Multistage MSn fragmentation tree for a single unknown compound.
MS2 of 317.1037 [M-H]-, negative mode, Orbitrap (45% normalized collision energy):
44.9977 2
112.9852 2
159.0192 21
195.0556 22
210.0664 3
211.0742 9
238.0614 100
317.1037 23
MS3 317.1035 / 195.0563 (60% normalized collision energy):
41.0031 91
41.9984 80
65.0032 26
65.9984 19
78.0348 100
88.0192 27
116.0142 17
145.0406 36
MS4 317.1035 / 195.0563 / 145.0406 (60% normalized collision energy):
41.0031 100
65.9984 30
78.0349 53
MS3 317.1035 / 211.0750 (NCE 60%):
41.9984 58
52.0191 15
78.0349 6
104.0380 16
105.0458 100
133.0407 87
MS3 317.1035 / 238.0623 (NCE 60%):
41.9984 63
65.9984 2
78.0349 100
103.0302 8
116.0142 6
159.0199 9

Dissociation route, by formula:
C18H13N4O2-, minus C6H6N2O gives C12H7N2O-, minus C4H2 gives C8H5N2O-
C18H13N4O2-, minus C6H4NO gives C12H9N3O-
C18H13N4O2-, minus C5H5N gives C13H8N3O2-
- MolecularFormula: C18H14N4O2
- SMILES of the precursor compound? O=C(Nc1ccccc1NC(=O)c1ccncc1)c1ccncc1
- Compound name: N,N'-(1,2-Phenylene)diisonicotinamide
